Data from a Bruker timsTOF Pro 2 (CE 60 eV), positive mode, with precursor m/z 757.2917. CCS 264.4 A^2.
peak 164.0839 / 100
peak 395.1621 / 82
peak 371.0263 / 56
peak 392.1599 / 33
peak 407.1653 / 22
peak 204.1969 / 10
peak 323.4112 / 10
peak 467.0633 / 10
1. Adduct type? [2M+Na]+
2. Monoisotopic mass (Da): 367.1508
3. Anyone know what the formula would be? C18H20F3N3O2
4. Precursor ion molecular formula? C36H40F6N6NaO4+
5. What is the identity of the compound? 4-methyl-1-{4-[3-(trifluoromethyl)-1H-pyrazol-1-yl]benzoyl}azepan-4-ol
6. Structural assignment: CC1(O)CCCN(C(=O)c2ccc(-n3ccc(C(F)(F)F)n3)cc2)CC1
